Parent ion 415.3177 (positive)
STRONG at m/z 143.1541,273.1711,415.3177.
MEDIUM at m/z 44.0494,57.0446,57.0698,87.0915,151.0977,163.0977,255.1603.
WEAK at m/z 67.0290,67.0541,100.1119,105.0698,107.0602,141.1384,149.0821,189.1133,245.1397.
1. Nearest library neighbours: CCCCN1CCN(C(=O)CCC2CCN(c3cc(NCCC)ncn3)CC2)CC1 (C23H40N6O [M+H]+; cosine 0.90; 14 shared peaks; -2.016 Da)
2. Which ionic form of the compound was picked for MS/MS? [M+H]+
3. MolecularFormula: C23H38N6O
4. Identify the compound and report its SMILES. CC(C)CN1CCN(C(=O)CCC2CCN(c3cc(NC4CC4)ncn3)CC2)CC1
5. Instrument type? Orbitrap ID-X, MSn scans merged into one pseudo-MS2
6. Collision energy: merged NCE 20/40/60
